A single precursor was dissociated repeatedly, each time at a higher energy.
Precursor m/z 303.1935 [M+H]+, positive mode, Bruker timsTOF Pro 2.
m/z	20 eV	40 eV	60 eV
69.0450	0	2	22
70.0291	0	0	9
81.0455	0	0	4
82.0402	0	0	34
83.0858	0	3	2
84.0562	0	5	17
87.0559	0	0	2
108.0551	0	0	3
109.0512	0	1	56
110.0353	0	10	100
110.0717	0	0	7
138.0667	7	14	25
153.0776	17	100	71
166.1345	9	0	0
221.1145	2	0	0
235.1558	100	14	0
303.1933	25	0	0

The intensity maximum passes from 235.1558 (C12H19N4O+) at low energy to 110.0353 (C4H4N3O+) at high energy.
{"fragments": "235.1558 C12H19N4O+, 153.0776 C6H9N4O+, 138.0667 C6H8N3O+, 110.0353 C4H4N3O+, 109.0512 C4H5N4+, 84.0562 C3H6N3+, 82.0402 C3H4N3+, 69.0450 C3H5N2+", "formula": "C15H22N6O", "smiles": "c1cn(CCNC(=O)Nc2ccnn2C2CCCCC2)cn1"}
